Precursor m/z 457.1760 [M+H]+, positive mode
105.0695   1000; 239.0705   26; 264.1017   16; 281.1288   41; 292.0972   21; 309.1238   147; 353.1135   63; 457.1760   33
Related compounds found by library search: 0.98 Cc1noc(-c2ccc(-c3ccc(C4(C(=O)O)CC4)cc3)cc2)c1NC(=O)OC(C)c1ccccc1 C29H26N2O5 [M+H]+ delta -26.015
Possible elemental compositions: C27H24N2O5 (+0.4 ppm), C21H38Cl2O2S2 (-0.7 ppm), C14H23F3N8O6 (-1.2 ppm), C21H35Cl2FO3S (+4.2 ppm); 127 CHNOPSFCl formulas within 5 ppm
Molecular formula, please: C27H24N2O5
What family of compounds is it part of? Benzenoids > Benzene and substituted derivatives > Biphenyls and derivatives
Give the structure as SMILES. Cc1noc(-c2ccc(-c3ccc(CC(=O)O)cc3)cc2)c1NC(=O)OC(C)c1ccccc1
Which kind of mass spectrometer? Orbitrap ID-X
Collision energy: 15% (normalized)
